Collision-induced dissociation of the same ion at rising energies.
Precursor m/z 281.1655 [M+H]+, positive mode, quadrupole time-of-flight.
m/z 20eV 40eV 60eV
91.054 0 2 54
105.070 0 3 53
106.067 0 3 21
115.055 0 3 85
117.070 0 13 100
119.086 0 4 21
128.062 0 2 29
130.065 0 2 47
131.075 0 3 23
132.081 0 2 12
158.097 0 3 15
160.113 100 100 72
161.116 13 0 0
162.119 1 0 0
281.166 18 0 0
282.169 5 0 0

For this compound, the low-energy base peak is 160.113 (C11H14N+) and the high-energy base peak is 117.070 (C9H9+).
Can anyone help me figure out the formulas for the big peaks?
160.113 C11H14N+; 158.097 C11H12N+; 132.081 C9H10N+; 131.075 C9H9N+; 130.065 C9H8N+; 128.062 C10H8+; 119.086 C9H11+; 117.070 C9H9+
Best-fit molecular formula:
C18H20N2O
What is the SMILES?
CC(C(=O)Nc1ccccc1)N1CCc2ccccc2C1
